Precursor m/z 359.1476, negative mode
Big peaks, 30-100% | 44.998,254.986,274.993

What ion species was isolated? [M+HCOO]-. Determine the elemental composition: C15H18N6O2. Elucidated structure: Cn1nncc1C(=O)N1CCN(c2ccc(C(N)=O)cc2)CC1. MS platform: Orbitrap ID-X. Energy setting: stepped or merged NCE 15/20/60.
